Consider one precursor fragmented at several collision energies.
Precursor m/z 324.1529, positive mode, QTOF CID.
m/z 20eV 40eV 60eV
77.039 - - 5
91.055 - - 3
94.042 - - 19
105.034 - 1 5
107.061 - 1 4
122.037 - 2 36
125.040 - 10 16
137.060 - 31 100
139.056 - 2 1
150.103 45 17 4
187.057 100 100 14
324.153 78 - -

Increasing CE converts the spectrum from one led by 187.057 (C9H9F2O2+) to one led by 137.060 (C8H9O2+).
Which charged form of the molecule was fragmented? [M+H]+. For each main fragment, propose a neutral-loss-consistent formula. 187.057 C9H9F2O2+; 150.103 C8H12N3+; 137.060 C8H9O2+; 125.040 C7H6FO+. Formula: C16H19F2N3O2. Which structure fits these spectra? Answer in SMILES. COc1ccc(CN(C)c2nc(C)cc(C)n2)cc1OC(F)F.
